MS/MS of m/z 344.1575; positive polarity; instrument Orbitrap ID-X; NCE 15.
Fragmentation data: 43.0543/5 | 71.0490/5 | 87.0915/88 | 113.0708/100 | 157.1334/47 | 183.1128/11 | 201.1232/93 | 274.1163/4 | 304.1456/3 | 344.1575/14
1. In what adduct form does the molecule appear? [M+H]+
2. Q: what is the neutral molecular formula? C16H20F3N3O2
3. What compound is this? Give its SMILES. CC(C)C(=O)N1CCN(C(=O)Nc2ccccc2C(F)(F)F)CC1
